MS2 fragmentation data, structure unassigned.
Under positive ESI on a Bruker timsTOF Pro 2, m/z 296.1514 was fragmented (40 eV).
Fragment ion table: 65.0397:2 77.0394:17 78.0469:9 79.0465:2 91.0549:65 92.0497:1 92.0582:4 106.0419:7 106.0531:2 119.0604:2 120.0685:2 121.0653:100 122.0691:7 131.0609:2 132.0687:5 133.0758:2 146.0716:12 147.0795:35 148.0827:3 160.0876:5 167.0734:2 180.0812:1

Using [M+H]+, the arithmetic 296.1514 - 1.0073 gives 295.1441 Da for M.
With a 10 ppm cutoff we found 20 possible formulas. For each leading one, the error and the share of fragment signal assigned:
C13H18FN5O2 -1.1 ppm, 99%
C16H17N5O +2.8 ppm, 96%
C14H22N3O2P -2.8 ppm, 96%
Equal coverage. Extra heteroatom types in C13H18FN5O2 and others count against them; C16H17N5O stands (+2.8 ppm, RDBE 11).
Peak-by-peak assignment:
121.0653 C8H9O+, loss of C8H9N5
91.0549 C7H7+, loss of C9H11N5O; benzyl/tropylium
78.0469 C6H6+, loss of C10H12N5O
77.0394 C6H5+, loss of C10H13N5O; phenyl
Structural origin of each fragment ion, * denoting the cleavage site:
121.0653 *Cc1cccc(OC)c1
91.0549 *Cc1cccc(*)c1
We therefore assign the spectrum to COc1cccc(CNc2cccc(-n3nnnc3C)c2)c1, a compound of formula C16H17N5O.
